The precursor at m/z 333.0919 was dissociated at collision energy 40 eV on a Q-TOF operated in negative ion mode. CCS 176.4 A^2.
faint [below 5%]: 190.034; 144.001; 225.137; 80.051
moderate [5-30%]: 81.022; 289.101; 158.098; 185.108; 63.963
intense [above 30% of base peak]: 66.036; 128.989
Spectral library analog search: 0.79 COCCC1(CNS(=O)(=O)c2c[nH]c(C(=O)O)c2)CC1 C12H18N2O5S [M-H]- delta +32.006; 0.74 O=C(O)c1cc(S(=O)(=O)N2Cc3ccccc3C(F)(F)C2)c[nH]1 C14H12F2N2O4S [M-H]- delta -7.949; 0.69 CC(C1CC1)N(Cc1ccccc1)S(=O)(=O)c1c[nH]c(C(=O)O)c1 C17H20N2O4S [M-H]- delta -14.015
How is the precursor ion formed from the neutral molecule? [M-H]-
Neutral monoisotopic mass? 334.0987
Best-fit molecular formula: C16H18N2O4S
Please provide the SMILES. CC1(C)CC(NS(=O)(=O)c2c[nH]c(C(=O)O)c2)c2ccccc21
